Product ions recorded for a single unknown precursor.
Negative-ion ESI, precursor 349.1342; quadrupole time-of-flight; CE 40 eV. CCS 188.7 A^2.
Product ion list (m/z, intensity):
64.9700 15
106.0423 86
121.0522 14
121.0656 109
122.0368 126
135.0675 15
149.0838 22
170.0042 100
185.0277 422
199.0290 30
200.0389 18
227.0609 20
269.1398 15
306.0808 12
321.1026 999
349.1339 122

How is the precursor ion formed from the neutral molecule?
[M-H]-
Write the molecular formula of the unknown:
C16H22N4O3S
Propose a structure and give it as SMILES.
Cc1cc(OC)ccc1S(=O)(=O)NCc1nnc(C2CCC2)n1C
